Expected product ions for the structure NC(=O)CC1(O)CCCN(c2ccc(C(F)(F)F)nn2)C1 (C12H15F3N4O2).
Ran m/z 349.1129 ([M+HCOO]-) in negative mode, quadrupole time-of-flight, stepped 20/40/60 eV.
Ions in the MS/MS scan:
s, >30%: 244.070 [C10H9F3N3O-]. m, 5-30%: 224.065 [C10H8F2N3O-]. w, <5%: 161.032	196.057	201.015.
Ion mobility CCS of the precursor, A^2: 171.5
